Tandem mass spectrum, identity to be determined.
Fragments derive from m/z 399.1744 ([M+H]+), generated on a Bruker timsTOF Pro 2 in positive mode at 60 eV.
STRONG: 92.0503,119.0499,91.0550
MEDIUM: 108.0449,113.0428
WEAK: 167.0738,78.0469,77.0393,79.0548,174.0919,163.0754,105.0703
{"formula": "C22H26N2O3S", "smiles": "Cc1ccc(C(=O)N2CCOC3(CCS(=O)(=Nc4ccccc4)CC3)C2)cc1", "name": "4-(4-methylbenzoyl)-9-(phenylimino)-1-oxa-9lambda6-thia-4-azaspiro[5.5]undecan-9-one"}
